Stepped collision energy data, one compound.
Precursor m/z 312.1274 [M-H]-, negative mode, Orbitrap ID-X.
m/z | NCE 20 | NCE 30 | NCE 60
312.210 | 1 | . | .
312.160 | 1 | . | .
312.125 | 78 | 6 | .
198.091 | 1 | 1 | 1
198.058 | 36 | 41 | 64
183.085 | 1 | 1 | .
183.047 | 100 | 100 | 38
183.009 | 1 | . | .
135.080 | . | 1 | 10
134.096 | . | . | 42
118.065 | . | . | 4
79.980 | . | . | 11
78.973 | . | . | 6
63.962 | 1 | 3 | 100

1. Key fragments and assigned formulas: 198.058 C9H12NO2S-, 79.980 H2NO2S-, 63.962 O2S-
2. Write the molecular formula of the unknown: C15H23NO4S
3. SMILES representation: CCCCC(NS(=O)(=O)c1ccc(C(C)C)cc1)C(=O)O
